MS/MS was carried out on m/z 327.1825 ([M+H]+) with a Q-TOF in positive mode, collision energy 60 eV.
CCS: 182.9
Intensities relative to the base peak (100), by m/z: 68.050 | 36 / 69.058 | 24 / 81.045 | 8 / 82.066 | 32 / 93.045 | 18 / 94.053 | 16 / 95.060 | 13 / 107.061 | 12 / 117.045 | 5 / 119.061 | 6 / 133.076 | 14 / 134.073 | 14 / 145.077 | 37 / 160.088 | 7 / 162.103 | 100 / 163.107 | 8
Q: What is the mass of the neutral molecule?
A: 326.1743
Q: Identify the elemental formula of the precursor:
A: C18H23N4O2+
Q: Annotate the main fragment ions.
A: 162.103 C9H12N3+; 145.077 C9H9N2+; 134.073 C7H8N3+; 94.053 C5H6N2+; 93.045 C5H5N2+; 82.066 C5H8N+; 69.058 C4H7N+; 68.050 C4H6N+
Q: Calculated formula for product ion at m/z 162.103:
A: C9H12N3+
Q: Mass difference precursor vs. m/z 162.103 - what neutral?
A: C9H11NO2
Q: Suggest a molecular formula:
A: C18H22N4O2
Q: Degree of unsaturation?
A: 10
Q: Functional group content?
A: amide, methoxy, tertiary amine, benzene ring, pyrrolidine, pyrimidine
Q: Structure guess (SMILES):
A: COc1ccc(C)cc1NC(=O)C1CCCN1Cc1ncccn1
Q: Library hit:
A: N-(2-methoxy-5-methylphenyl)-1-[(pyrimidin-2-yl)methyl]pyrrolidine-2-carboxamide
